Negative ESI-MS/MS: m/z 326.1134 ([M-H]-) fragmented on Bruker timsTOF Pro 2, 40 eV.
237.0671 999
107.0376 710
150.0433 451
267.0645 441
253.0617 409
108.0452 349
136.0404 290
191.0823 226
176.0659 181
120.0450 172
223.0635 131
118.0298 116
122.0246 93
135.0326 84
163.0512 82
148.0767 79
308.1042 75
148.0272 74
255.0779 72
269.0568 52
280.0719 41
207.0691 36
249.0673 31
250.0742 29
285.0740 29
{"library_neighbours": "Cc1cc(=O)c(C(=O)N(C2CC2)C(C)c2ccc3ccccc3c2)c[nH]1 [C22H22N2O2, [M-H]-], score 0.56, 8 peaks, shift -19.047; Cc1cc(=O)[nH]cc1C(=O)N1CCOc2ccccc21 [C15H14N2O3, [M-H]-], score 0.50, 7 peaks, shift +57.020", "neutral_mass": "327.1219", "candidate_formulas": "C14H21ClF3NO2 (-1.9 ppm), C17H17N3O4 (-3.8 ppm), C13H21N5OS2 (+5.9 ppm), C10H19F2N5O3S (+9.2 ppm); 52 CHNOPSFCl formulas within 10 ppm", "formula": "C17H17N3O4", "fragments": "253.0617 C14H9N2O3-, 237.0671 C14H9N2O2-, 150.0433 C7H6N2O2-, 108.0452 C6H6NO-, 107.0376 C6H5NO-", "rdbe": "11", "smiles": "c1(C(=O)N(Cc2ccc([N+](=O)[O-])cc2)C2CC2)c[nH]c(C)cc1=O"}
